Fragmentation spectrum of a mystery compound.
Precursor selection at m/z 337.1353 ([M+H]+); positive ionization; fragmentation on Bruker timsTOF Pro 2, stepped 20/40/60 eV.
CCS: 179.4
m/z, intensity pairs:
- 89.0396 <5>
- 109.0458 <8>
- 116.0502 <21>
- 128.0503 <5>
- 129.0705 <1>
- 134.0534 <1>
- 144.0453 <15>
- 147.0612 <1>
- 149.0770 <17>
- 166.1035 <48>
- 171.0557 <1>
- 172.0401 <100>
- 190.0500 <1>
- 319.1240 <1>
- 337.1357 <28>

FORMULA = C20H17FN2O2
SMILES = C1Cc2cc(F)ccc2C(C)N1C(=O)c1c[nH]c2ccccc2c1=O
